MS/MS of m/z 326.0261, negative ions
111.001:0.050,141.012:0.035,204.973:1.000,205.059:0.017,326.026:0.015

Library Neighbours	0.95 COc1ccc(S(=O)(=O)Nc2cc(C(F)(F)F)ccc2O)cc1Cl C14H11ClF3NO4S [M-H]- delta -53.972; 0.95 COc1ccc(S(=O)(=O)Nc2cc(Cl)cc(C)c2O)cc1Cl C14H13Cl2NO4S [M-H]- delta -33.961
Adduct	[M-H]-
Formula	C14H14ClNO4S
Rdbe	8
Smiles	COc1ccc(S(=O)(=O)Nc2c(C)cccc2O)cc1Cl
Name	3-chloro-N-(2-hydroxy-6-methylphenyl)-4-methoxybenzene-1-sulfonamide
Instrument	Bruker timsTOF Pro 2
Collision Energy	20 eV
Ccs	168.3
